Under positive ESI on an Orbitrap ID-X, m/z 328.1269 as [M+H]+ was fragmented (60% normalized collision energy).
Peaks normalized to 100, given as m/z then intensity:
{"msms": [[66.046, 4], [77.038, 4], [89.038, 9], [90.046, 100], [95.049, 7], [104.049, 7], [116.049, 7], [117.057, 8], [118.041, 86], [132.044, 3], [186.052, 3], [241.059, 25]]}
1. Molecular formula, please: C15H16F3N3O2
2. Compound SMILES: FC(F)(F)Cc1noc(-c2cccc(CNC3CCOC3)c2)n1
